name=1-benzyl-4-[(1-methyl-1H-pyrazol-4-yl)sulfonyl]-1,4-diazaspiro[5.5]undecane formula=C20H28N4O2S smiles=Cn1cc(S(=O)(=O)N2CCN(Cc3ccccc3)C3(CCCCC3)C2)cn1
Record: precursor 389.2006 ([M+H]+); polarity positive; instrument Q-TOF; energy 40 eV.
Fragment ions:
strong (>30%): 91.0546 [C7H7+] 124.1126 [C8H14N+] 125.1203 [C8H15N+]
medium (5-30%): 95.0859 [C7H11+] 96.0826 [C6H10N+] 120.0813 [C8H10N+] 134.0969 [C9H12N+] 173.1076 [C11H13N2+] 295.1233 [C13H19N4O2S+]
weak (<5%): 93.0700 [C7H9+] 110.0969 [C7H12N+] 145.0073 [C4H5N2O2S+] 152.1315 [C9H16N2+] 153.1387 [C9H17N2+] 161.1079 [C10H13N2+] 188.0489 [C6H10N3O2S+]
Collision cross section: 190.0
